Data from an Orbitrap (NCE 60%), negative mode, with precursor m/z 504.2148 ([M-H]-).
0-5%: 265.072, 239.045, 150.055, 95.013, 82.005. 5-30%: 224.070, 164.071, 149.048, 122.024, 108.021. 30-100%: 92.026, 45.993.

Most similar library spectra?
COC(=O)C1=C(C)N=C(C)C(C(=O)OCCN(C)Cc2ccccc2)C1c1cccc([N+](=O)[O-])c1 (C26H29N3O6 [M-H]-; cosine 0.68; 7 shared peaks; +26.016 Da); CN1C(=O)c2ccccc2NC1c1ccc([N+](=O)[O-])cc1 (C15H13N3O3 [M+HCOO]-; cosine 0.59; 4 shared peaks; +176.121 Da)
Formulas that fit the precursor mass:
C28H31N3O6 (+1.6 ppm), C24H35F3NO5P (+3.1 ppm), C21H34ClF2N7OS (+3.7 ppm); 126 CHNOPSFCl formulas within 5 ppm
Which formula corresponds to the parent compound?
C28H31N3O6
What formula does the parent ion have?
C28H30N3O6-
What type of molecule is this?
Piperidines / Benzylpiperidines
Can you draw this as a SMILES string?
COC(=O)C1=C(C)NC(C)=C(C(=O)OC2CCCN(Cc3ccccc3)C2)C1c1cccc([N+](=O)[O-])c1
Proper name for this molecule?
Benidipine
